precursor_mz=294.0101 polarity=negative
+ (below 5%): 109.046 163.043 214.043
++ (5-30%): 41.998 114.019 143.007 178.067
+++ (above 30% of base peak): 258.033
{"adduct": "[M+Cl]-", "neutral_mass": "259.0411", "candidate_formulas": "C11H11ClFNO3 (-1.7 ppm), C14H10ClNO2 (+2.7 ppm), C13H10NO3P (+3.4 ppm), C6H8F3N3O5 (-3.5 ppm), C10H3F2N7 (-4.2 ppm); 13 CHNOPSFCl formulas within 5 ppm", "formula": "C11H11ClFNO3", "fragments": "258.033 C11H10ClFNO3-, 178.067 C10H9FNO-, 143.007 C7H5ClF-, 114.019 C4H4NO3-, 41.998 CNO-", "smiles": "Cc1cc(C(=O)NC(C)C(=O)O)c(Cl)cc1F", "instrument": "Orbitrap ID-X, MSn scans merged into one pseudo-MS2", "collision_energy": "stepped or merged NCE 15/20/40/60"}
